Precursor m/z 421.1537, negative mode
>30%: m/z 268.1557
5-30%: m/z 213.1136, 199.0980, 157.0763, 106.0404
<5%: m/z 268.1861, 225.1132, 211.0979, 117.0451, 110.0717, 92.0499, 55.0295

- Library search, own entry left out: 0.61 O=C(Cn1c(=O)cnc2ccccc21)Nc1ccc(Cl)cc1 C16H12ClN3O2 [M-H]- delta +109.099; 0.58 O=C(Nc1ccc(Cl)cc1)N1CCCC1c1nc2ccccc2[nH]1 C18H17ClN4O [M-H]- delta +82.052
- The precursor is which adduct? [M-H]-
- exact_mass_neutral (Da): 422.1622
- Elemental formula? C22H23ClN6O
- Main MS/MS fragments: 268.1557 C15H18N5-, 225.1132 C13H13N4-, 213.1136 C12H13N4-, 199.0980 C11H11N4-, 157.0763 C10H9N2-, 117.0451 C7H5N2-, 106.0404 C5H4N3-
- Detected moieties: aniline nitrogen, urea, benzene ring, piperazine, pyrimidine, aryl chloride
- Best-matching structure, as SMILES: Cc1cc(Nc2ccccc2)nc(N2CCN(C(=O)Nc3ccc(Cl)cc3)CC2)n1
- What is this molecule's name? N-(4-CHLOROPHENYL)-4-[4-METHYL-6-(PHENYLAMINO)PYRIMIDIN-2-YL]PIPERAZINE-1-CARBOXAMIDE
- MS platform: Orbitrap ID-X
- CE: 60% (normalized)
